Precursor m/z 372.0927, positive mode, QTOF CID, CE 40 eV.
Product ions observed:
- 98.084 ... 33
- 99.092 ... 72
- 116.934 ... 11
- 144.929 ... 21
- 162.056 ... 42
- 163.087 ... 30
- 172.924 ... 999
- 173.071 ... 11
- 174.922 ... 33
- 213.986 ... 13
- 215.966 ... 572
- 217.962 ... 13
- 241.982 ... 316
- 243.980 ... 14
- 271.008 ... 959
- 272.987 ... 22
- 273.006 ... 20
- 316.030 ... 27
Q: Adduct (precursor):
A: [M+H]+
Q: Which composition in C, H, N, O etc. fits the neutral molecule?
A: C15H22BrN3O3
Q: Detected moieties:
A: amide, tertiary amine, piperazine, furan, aryl bromide
Q: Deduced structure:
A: CC(C)(C)NC(=O)CN1CCN(C(=O)c2coc(Br)c2)CC1
